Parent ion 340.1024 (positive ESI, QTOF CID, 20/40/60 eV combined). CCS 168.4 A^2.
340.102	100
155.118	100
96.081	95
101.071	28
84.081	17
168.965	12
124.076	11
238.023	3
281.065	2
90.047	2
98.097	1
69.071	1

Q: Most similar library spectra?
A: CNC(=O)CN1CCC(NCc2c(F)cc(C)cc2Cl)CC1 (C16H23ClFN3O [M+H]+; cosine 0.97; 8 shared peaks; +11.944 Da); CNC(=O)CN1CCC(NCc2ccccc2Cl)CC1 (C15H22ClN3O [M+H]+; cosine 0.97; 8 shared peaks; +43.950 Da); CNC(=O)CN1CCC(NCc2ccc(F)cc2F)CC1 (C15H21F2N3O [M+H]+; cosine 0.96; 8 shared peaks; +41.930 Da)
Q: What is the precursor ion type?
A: [M+H]+
Q: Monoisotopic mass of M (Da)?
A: 339.0946
Q: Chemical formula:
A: C15H22BrN3O
Q: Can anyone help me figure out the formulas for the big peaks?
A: 155.118 C8H15N2O+; 101.071 C4H9N2O+; 96.081 C6H10N+
Q: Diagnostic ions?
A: 84.081 = tetrahydropyridinium (piperidine type)
Q: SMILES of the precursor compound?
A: c1cccc(Br)c1CNC1CCN(CC(=O)NC)CC1
Q: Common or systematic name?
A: 2-(4-{[(2-bromophenyl)methyl]amino}piperidin-1-yl)-N-methylacetamide
